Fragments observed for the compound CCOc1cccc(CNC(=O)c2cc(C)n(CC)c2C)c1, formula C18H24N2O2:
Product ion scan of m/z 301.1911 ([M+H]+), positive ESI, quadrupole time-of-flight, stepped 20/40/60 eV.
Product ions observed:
<mz_array>124.113 301.192 150.092 96.082 135.081 107.050 94.066 95.074 77.040 91.055 79.055 80.051 81.060 122.061 109.089 108.082</mz_array>
<intensity_array>100 27 23 21 15 15 12 9 7 6 5 4 4 3 3 2</intensity_array>
<annotation>"C8H14N+" "C18H25N2O2+" "C9H12NO+" "C6H10N+" "C9H11O+" "C7H7O+" "C6H8N+" "C6H9N+" "C6H5+" "C7H7+" "C6H7+" "" "" "C7H8NO+" "C7H11N+" "C7H10N+"</annotation>
